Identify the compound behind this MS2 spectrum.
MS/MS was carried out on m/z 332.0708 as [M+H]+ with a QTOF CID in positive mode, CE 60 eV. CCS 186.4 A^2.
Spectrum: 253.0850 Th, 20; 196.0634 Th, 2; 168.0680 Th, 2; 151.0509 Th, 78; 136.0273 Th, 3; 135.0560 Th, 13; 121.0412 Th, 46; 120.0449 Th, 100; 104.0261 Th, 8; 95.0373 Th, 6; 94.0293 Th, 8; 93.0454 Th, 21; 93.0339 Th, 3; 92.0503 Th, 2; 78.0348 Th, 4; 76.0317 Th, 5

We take [M+H]+, so the intact neutral weighs 332.0708 - 1.0073 = 331.0635 Da.
Candidates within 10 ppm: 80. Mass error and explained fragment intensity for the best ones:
C14H11FN5O2P +0.3 ppm, 100%
C12H14FN3O5S -0.9 ppm, 100%
C13H18NO5PS -2.4 ppm, 100%
C15H13N3O4S +2.6 ppm, 100%
Equal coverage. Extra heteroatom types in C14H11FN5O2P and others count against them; C15H13N3O4S stands (+2.6 ppm, RDBE 11).
Identify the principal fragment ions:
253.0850 C14H11N3O2+, loss of CH3O2S
95.0373 C5H5NO+, loss of C10H9N2O3S
94.0293 C5H4NO+, loss of C10H10N2O3S
93.0339 C6H5O+, loss of C9H9N3O3S
78.0348 C5H4N+, loss of C10H10N2O4S
76.0317 C6H4+, loss of C9H10N3O4S
Which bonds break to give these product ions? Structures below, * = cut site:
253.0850 *c1ccc(-c2nc(-c3ccncc3OC)no2)cc1
95.0373 *Oc1cnccc1*
94.0293 *Oc1cnccc1*
78.0348 *c1ccncc1*
With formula C15H13N3O4S, the structure that explains the spectrum is COc1cnccc1-c1noc(-c2ccc(S(C)(=O)=O)cc2)n1.
